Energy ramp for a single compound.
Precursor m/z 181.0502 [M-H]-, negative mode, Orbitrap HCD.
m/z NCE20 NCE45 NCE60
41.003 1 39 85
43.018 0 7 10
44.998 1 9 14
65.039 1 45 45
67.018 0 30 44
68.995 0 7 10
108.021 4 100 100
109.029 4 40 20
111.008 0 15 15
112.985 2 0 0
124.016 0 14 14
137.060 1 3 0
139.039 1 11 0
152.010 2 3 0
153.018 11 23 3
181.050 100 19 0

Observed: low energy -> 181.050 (C9H9O4-) base peak; high energy -> 108.021 (C6H4O2-) base peak.
FRAGMENTS	153.018 C7H5O4-; 139.039 C7H7O3-; 124.016 C6H4O3-; 109.029 C6H5O2-; 108.021 C6H4O2-; 65.039 C5H5-; 44.998 CHO2-; 41.003 C2HO-
FORMULA	C9H10O4
SMILES	CCOC(=O)c1cc(O)cc(O)c1
NAME	Ethyl 3,5-dihydroxybenzoate
